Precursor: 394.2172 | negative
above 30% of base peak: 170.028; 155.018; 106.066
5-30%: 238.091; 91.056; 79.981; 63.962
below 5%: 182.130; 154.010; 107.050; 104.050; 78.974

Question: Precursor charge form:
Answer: [M-H]-
Question: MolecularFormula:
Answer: C20H33N3O3S
Question: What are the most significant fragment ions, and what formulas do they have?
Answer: 238.091 C12H16NO2S-; 170.028 C7H8NO2S-; 155.018 C7H7O2S-; 107.050 C7H7O-; 106.066 C7H8N-; 91.056 C7H7-; 79.981 H2NO2S-; 63.962 O2S-
Question: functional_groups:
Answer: amide, tertiary amine, sulfonamide, benzene ring, piperidine
Question: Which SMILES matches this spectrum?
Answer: CCN1CCC(NC(=O)C(CC(C)C)NS(=O)(=O)c2ccc(C)cc2)CC1
Question: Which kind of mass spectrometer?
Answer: Bruker timsTOF Pro 2
Question: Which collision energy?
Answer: 60 eV
Question: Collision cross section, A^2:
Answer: 200.9
